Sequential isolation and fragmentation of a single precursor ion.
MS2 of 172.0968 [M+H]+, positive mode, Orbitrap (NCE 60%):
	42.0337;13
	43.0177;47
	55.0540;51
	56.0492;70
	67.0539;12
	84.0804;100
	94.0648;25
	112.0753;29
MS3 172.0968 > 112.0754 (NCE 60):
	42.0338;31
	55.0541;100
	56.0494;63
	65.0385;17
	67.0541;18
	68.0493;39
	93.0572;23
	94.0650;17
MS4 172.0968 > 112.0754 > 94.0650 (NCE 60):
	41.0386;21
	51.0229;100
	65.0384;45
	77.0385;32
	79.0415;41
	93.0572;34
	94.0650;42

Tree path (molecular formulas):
C8H14NO3+ -(C2H4O2)-> C6H10NO+ -(H2O)-> C6H8N+
formula: C8H13NO3
smiles: CC(=O)N1CCC(C(=O)O)CC1
name: 1-Acetylpiperidine-4-carboxylic acid
